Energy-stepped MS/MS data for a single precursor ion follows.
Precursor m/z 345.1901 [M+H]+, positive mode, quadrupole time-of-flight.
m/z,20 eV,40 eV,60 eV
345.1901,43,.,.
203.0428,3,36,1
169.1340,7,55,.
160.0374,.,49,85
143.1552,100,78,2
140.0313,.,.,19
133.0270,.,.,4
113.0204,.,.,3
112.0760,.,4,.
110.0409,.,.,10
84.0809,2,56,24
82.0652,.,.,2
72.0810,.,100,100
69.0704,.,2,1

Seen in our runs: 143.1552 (C8H19N2+) tops the low-energy scan, 72.0810 (C4H10N+) tops the high-energy scan.
Question: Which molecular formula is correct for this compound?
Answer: C16H23F3N4O
Question: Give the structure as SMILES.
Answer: CCN(C)CC1CCN(C(=O)NCc2cccc(C(F)(F)F)n2)C1
